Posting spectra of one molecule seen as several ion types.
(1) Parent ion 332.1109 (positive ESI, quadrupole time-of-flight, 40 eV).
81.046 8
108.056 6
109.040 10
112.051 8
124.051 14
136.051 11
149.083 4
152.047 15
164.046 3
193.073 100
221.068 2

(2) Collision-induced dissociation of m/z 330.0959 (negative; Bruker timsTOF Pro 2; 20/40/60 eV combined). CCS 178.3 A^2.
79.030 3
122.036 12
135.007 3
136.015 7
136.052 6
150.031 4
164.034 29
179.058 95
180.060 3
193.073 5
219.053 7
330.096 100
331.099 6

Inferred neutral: 331.1036 from 332.1109 as [M+H]+; 331.1032 from 330.0959 as [M-H]-
Question: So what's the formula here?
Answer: C13H13N7O4
Question: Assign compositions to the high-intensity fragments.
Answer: from the [M+H]+ precursor, 193.073 C8H9N4O2+; 152.047 C6H6N3O2+; 136.051 C6H6N3O+; 124.051 C5H6N3O+; 81.046 C4H5N2+
Question: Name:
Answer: 2-(1,3-dimethyl-2,6-dioxo-2,3,6,7-tetrahydro-1H-purin-7-yl)-N-(6-hydroxypyridazin-3-yl)acetamide
Question: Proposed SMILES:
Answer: Cn1c(=O)c2c(ncn2CC(=O)Nc2ccc(O)nn2)n(C)c1=O
